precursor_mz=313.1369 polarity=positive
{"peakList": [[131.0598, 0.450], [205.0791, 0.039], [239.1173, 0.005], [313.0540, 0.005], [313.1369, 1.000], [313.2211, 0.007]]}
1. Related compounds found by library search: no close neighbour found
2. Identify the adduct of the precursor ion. [M+H]+
3. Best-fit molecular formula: C18H20N2OS
4. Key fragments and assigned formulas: 205.0791 C11H13N2S+; 131.0598 C8H7N2+
5. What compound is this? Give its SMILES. Cc1cccc(OCCCSCc2nc3ccccc3[nH]2)c1
6. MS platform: Orbitrap ID-X
7. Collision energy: NCE 20
